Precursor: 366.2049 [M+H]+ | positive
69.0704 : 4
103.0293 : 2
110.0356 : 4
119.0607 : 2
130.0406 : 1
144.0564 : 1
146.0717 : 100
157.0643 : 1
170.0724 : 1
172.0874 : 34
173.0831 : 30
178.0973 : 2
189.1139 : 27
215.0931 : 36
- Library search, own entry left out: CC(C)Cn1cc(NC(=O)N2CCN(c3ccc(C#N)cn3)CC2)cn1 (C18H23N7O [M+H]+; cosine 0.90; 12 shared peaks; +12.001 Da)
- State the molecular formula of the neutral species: C19H23N7O
- Rings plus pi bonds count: 12
- Which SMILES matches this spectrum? CC(C1CC1)n1cc(NC(=O)N2CCN(c3ccc(C#N)cn3)CC2)cn1
- MS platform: Bruker timsTOF Pro 2
- Which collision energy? 40 eV
- CCS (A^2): 181.2
